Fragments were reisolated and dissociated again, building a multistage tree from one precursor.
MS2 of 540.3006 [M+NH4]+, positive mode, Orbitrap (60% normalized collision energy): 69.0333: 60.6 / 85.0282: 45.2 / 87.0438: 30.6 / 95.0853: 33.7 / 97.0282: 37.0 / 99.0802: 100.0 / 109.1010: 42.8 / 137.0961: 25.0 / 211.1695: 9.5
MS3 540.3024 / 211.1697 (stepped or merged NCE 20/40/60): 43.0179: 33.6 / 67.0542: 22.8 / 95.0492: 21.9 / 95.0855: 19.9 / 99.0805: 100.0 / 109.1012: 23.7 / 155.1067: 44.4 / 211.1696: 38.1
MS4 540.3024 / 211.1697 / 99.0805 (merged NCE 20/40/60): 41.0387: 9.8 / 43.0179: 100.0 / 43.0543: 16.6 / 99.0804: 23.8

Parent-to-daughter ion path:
C24H46NO12+, minus C11H23NO10 gives C13H23O2+, minus C7H12O gives C6H11O+
formula	C24H42O12
class	Organic oxygen compounds > Organooxygen compounds > Carbohydrates and carbohydrate conjugates
smiles	CC1CCC2(O1)C(C)(C)CC(OC1OC(COC3OCC(O)(CO)C3O)C(O)C(O)C1O)CC2(C)O
